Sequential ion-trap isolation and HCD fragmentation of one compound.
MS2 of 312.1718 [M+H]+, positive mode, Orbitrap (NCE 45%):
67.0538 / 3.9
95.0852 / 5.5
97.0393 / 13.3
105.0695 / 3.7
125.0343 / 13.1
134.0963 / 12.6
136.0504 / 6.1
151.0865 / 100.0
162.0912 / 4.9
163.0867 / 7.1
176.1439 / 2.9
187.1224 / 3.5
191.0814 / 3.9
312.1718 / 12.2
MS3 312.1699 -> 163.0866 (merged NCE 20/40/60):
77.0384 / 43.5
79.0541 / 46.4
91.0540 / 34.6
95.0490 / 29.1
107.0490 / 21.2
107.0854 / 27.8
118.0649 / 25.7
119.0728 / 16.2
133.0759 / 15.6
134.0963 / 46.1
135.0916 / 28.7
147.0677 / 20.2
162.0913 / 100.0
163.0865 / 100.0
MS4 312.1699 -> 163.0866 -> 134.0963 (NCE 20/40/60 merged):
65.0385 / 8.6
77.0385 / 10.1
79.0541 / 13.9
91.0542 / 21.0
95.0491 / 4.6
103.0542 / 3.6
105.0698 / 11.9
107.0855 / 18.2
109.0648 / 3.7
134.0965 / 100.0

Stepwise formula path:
C18H22N3O2+ -(C9H11NO)-> C9H11N2O+
FORMULA	C18H21N3O2
SMILES	Cc1cccc(NC(=O)Cn2cnc3c(c2=O)CCCC3)c1C
